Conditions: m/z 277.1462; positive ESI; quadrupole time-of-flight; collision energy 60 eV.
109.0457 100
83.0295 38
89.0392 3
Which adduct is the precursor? [M+H]+
Formula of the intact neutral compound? C14H17FN4O
Which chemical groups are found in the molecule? alcohol; tertiary amine; benzene ring; pyrrolidine; aryl fluoride
What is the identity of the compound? 1-[(3-fluorophenyl)methyl]-3-[(1H-1,2,3-triazol-1-yl)methyl]pyrrolidin-3-ol
Write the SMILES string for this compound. OC1(Cn2ccnn2)CCN(Cc2cccc(F)c2)C1
